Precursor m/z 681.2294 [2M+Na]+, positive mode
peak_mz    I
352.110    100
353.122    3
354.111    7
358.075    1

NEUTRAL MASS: 329.1198
FORMULA: C17H19N3O2S
INSTRUMENT: Bruker timsTOF Pro 2
COLLISION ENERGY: 20 eV
CCS: 250.2
